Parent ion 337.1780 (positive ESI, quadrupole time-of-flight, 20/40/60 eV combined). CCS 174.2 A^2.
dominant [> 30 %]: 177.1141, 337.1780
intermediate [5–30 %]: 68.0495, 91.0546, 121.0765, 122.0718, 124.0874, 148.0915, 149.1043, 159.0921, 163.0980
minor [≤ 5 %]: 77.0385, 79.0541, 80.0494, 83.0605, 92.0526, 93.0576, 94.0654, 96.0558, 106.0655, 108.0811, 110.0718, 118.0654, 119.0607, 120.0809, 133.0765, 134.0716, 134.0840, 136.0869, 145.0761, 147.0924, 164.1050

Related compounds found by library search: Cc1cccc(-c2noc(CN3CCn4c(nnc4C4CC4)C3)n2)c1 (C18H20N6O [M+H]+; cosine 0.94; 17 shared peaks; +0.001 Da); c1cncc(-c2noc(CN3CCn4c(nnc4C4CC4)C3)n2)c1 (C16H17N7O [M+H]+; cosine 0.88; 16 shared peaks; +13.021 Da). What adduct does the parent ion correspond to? [M+H]+. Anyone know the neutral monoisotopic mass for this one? 336.1699. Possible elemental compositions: C20H23F3O (+1.9 ppm), C18H20N6O (+2.6 ppm), C12H22F2N6O3 (-4.2 ppm); 39 CHNOPSFCl formulas within 10 ppm. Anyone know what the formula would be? C18H20N6O. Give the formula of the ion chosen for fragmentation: C18H21N6O+. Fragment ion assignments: 177.1141 C9H13N4+, 163.0980 C8H11N4+, 133.0765 C8H9N2+, 124.0874 C6H10N3+, 122.0718 C6H8N3+, 121.0765 C7H9N2+, 91.0546 C7H7+, 68.0495 C4H6N+. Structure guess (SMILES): Cc1ccc(-c2noc(CN3CCn4c(nnc4C4CC4)C3)n2)cc1.
